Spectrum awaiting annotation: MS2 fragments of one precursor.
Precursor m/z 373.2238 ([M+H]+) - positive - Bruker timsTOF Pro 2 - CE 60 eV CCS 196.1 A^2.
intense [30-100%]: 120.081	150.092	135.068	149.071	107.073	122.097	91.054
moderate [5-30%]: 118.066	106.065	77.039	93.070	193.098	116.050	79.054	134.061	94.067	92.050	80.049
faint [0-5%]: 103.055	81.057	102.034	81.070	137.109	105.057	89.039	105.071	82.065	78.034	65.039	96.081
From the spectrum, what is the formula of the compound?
C20H28N4O3
Present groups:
amide, methoxy, pyridine, pyrazole
Structural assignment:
COc1nc(C)cc(C)c1CN(C)C(=O)c1nn(C)c2c1CC(C)OC2C
